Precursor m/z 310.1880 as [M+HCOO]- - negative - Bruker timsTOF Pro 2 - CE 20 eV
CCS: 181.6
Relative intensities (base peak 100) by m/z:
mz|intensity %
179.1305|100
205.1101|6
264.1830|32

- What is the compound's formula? C13H23N5O
- List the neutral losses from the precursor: CH2O2 (formic acid from the adduct) to 264.1830
- Suggested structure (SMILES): CC(C)NC(=O)NCCNc1ccnc(C(C)C)n1
